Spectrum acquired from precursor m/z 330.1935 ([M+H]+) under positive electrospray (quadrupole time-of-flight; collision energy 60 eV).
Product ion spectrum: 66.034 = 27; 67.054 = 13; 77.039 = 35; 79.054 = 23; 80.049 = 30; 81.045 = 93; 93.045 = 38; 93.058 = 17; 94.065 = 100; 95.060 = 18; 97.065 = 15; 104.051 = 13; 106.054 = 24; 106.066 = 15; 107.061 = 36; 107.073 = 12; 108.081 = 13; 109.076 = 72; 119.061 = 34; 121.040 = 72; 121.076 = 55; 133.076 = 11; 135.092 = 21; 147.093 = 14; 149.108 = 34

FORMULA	C17H23N5O2
SMILES	CCn1cc(C2OCCCC2CNC(=O)c2cncnc2C)cn1
